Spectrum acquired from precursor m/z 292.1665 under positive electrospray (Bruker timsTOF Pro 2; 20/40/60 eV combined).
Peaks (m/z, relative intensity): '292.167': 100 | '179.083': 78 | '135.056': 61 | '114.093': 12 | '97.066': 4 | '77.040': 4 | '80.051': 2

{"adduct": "[M+H]+", "neutral_mass": "291.1583", "formula": "C15H21N3O3", "rdbe": "7", "smiles": "CC1Cc2c(C(=O)N3CC4(CCCO4)C3)n[nH]c2C(C)O1", "name": "rac-2-[(5R,7S)-5,7-dimethyl-1H,4H,5H,7H-pyrano[3,4-c]pyrazole-3-carbonyl]-5-oxa-2-azaspiro[3.4]octane"}
